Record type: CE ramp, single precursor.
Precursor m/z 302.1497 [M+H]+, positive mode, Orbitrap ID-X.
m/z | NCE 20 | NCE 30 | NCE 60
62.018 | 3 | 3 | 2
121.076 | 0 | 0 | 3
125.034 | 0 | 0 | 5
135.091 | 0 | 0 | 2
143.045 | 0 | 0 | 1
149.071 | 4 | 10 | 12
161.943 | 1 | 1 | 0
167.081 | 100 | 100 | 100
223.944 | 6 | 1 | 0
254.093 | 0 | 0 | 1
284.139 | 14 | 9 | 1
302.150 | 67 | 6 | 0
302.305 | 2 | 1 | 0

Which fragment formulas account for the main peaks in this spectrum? 284.139 C16H18N3O2+; 149.071 C8H9N2O+
What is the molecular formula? C16H19N3O3
Can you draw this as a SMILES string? COc1ccc(NC(=O)c2cn3c(n2)CCCC3)c(OC)c1
Proper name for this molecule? N-(2,4-DIMETHOXYPHENYL)-5H,6H,7H,8H-IMIDAZO[1,2-A]PYRIDINE-2-CARBOXAMIDE
